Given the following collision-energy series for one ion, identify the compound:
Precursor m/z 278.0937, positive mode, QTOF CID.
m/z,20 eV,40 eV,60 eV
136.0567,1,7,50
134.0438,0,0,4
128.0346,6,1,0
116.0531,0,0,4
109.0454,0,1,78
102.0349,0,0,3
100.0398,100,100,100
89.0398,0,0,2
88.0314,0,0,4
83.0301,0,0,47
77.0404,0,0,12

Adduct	[M+H]+
Fragments	109.0454 C7H6F+; 100.0398 C4H6NO2+
Formula	C13H12FN3O3
Smiles	Cc1ccc(-c2noc(CN3CCOC3=O)n2)cc1F
